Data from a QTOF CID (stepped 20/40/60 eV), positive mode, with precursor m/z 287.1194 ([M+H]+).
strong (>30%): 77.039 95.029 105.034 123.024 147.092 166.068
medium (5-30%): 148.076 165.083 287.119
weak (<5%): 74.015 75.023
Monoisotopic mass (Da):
286.1118
Which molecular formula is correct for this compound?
C16H15FN2O2
Structure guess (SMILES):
O=C(NCCNC(=O)c1ccc(F)cc1)c1ccccc1
